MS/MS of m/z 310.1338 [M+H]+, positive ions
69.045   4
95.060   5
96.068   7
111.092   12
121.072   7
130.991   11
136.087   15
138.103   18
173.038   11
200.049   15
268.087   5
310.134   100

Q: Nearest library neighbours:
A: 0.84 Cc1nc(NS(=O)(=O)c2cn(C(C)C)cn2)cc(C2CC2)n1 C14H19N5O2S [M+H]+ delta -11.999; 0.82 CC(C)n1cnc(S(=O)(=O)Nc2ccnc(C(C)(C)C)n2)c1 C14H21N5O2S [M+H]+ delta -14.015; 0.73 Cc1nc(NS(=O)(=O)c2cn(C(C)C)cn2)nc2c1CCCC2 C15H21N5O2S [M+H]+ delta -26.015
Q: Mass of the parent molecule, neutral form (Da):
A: 309.1259
Q: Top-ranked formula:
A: C13H19N5O2S
Q: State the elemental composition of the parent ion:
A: C13H20N5O2S+
Q: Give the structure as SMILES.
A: CCc1cc(NS(=O)(=O)c2cn(C(C)C)cn2)nc(C)n1
Q: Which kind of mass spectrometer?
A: Bruker timsTOF Pro 2
Q: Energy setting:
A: 20/40/60 eV combined
Q: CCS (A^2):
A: 176.0
